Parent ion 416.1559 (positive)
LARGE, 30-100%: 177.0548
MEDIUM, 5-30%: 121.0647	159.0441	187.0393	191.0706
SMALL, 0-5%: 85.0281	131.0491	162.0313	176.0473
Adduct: [M+NH4]+
Formula: C18H22O10
Precursor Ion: C18H26NO10+
Fragments: 191.0706 C11H11O3+, 187.0393 C11H7O3+, 177.0548 C10H9O3+, 159.0441 C10H7O2+, 121.0647 C8H9O+
Smiles: COc1cc2occc2c(OC2OC(CO)C(O)C(O)C2O)c1CCC(=O)O
Instrument: Orbitrap ID-X
Collision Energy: NCE 60%
